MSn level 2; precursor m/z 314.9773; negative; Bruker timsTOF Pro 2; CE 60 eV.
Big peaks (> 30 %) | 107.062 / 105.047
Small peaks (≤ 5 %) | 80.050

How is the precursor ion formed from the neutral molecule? [M-H-H2O]-. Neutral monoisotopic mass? 333.9946. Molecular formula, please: C12H12Cl2N2O3S. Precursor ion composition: C12H9Cl2N2O2S-. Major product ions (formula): 107.062 C6H7N2-; 105.047 C6H5N2-. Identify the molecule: 3,4-dichloro-N-(3-cyanooxolan-3-yl)-N-methylbenzene-1-sulfonamide. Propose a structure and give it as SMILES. CN(C1(C#N)CCOC1)S(=O)(=O)c1ccc(Cl)c(Cl)c1.
